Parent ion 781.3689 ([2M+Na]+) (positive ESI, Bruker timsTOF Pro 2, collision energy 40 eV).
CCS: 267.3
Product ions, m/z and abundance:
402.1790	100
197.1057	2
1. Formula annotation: C22H25N3O3
2. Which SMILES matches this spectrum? CCN(Cc1ccc2[nH]ccc2c1)C(=O)NC(C)c1ccc2c(c1)OCCO2
